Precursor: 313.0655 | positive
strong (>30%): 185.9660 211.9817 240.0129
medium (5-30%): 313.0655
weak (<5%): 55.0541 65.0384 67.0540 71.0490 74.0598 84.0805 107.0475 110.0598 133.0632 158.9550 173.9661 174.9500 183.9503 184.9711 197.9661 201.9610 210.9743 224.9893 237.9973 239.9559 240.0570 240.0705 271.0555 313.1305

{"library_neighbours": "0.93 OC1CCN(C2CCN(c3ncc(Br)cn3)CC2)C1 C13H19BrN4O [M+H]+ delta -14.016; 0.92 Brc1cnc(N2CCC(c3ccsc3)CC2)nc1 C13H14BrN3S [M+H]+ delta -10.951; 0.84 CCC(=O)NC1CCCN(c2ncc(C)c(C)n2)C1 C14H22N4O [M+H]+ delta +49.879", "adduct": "[M+H]+", "formula": "C12H17BrN4O", "fragments": "240.0129 C9H11BrN3+; 211.9817 C7H7BrN3+; 185.9660 C5H5BrN3+", "rdbe": "6", "smiles": "CC(=O)N(C)C1CCN(c2ncc(Br)cn2)CC1", "name": "N-[1-(5-bromopyrimidin-2-yl)piperidin-4-yl]-N-methylacetamide", "instrument": "Orbitrap ID-X", "collision_energy": "NCE 20/30/60 merged"}
